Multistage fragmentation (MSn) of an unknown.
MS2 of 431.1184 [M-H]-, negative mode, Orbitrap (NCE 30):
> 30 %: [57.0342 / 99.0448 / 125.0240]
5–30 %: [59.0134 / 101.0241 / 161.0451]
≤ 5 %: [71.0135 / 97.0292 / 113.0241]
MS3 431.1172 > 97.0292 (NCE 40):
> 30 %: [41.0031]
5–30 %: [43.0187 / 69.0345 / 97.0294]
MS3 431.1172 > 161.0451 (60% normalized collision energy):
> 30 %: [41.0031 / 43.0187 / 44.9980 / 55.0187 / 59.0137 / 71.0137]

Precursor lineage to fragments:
C18H23O12- -(C13H18O10)-> C5H5O2-
C18H23O12- -(C12H14O7)-> C6H9O5-
formula: C18H24O12
smiles: Cc1occc(=O)c1OC1OC(COC(=O)CC(C)(O)CC(=O)O)C(O)C(O)C1O
name: Licoagroside B
main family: Fabaceae
